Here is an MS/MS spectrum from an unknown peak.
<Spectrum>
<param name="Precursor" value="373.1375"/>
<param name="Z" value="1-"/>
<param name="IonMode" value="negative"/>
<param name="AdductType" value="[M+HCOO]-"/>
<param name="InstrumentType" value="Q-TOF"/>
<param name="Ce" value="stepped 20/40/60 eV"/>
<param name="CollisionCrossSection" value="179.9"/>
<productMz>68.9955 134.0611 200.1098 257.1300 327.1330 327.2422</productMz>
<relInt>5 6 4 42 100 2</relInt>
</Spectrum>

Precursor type [M+HCOO]-; M(neutral) = 373.1375 - 44.9982 = 328.1393 Da.
48 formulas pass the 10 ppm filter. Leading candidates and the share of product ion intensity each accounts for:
C16H19F3N2O2 -1.7 ppm, 99%
C9H16F4N8O +3.0 ppm, 99%
C12H15F3N8 +6.5 ppm, 99%
Coverage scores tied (C16H19F3N2O2, C12H15F3N8); formula set to C16H19F3N2O2 (-1.7 ppm, RDBE 7).
Given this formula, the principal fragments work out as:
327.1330 C16H18F3N2O2-, loss of formic acid from the adduct (CH2O2)
257.1300 C15H17N2O2-, loss of C2H3F3O2
134.0611 C8H8NO-, loss of C9H12F3NO3
68.9955 CF3-, loss of C16H20N2O4
Which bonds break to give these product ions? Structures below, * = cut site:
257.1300 *C1(NC(=O)c2cccc(C(=O)NC)c2)CCCCC1
134.0611 *c1cccc(C(=O)NC)c1
68.9955 *C(F)(F)F
Annotation: CNC(=O)c1cccc(C(=O)NC2(C(F)(F)F)CCCCC2)c1, C16H19F3N2O2
